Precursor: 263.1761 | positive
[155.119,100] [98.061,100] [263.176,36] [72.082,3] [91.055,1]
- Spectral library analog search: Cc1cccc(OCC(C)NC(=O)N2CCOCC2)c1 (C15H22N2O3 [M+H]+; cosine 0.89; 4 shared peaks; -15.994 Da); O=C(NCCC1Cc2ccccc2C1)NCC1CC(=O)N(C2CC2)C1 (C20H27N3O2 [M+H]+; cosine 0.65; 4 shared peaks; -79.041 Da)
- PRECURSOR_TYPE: [M+H]+
- Give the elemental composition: C15H22N2O2
- Write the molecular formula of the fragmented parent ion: C15H23N2O2+
- What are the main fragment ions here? 155.119 C8H15N2O+; 98.061 C5H8NO+
- Unsaturation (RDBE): 6
- What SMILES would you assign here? Cc1cccc(OCC(C)NC(=O)N2CCCC2)c1
- Name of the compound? N-[1-(3-methylphenoxy)propan-2-yl]pyrrolidine-1-carboxamide
- Instrument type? Bruker timsTOF Pro 2
- Which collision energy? 20/40/60 eV combined
- Collision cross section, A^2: 167.2
